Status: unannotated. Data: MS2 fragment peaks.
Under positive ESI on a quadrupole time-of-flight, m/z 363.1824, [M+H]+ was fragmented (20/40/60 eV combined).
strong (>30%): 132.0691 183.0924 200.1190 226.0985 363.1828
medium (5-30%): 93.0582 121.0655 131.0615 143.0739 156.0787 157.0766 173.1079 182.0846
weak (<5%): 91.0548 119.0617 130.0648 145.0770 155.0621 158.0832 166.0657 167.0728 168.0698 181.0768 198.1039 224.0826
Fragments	226.0985 C13H12N3O+; 200.1190 C12H14N3+; 132.0691 C8H8N2+
Formula	C21H22N4O2
Groups	methoxy, urea, benzene ring, pyrazole
Smiles	O=C(NCc1ccccc1OC)Nc1c2c(nn1-c1ccccc1)CCC2
